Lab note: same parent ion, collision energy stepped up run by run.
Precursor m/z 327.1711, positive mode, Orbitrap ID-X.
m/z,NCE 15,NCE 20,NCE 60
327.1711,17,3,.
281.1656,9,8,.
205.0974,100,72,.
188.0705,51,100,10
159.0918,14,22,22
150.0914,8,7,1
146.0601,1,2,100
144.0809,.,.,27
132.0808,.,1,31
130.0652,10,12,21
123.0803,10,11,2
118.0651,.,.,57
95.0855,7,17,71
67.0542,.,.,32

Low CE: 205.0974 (C11H13N2O2+) most intense. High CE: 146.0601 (C9H8NO+) most intense.
Question: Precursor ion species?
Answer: [M+H]+
Question: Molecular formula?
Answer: C19H22N2O3
Question: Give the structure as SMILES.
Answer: O=C(CC1=CCCCC1)NC(Cc1c[nH]c2ccccc12)C(=O)O
